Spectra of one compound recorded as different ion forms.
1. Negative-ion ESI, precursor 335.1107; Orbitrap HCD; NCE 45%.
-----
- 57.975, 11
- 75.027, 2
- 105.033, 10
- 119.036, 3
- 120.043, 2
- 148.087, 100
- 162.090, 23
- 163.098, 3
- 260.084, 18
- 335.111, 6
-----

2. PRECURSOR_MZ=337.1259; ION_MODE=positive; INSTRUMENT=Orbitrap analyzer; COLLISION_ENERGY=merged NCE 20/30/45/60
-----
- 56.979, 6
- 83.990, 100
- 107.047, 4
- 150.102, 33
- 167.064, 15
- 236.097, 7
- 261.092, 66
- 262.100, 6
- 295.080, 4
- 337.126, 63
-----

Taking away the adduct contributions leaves 336.1180 from 335.1107 as [M-H]-; 336.1186 from 337.1259 as [M+H]+.
Formula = C14H20N6S2
Fragments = from the [M-H]- precursor, 260.084 C11H12N6S-
Smiles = CC(C)Cc1cc(-c2nn3c(CSC(C)C)nnc3s2)n[nH]1
